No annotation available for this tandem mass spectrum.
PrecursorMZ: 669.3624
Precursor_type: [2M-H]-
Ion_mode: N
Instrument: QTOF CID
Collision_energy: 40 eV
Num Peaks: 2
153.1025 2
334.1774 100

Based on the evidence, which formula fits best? C17H25N3O4. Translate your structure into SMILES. CCc1noc(CC)c1CNC(=O)C1CCC(C(=O)O)N1C1CC1.
